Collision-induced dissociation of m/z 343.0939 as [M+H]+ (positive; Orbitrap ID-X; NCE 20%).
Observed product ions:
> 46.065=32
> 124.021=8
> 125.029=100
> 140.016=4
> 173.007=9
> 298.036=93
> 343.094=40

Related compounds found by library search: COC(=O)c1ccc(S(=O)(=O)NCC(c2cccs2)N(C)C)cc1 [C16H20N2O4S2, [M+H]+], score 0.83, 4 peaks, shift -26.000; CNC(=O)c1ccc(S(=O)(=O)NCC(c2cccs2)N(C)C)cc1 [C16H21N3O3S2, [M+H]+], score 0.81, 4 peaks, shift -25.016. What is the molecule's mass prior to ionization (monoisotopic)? 342.0872. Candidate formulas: C15H19FN2O2S2 (-1.7 ppm), C13H11ClN10 (+2.8 ppm), C9H16ClFN6O5 (+3.4 ppm); 50 CHNOPSFCl formulas within 5 ppm. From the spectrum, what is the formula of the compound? C15H19FN2O2S2. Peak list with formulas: 298.036 C13H13FNO2S2+; 173.007 C7H6FO2S+; 125.029 C6H7NS+; 124.021 C6H6NS+; 46.065 C2H8N+. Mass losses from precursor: C2H7N (dimethylamine or ethylamine) to 298.036. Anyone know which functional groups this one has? tertiary amine; sulfonamide; benzene ring; thiophene; aryl fluoride. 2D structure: c1cc(C(CNS(=O)(=O)c2ccc(F)c(C)c2)N(C)C)cs1.
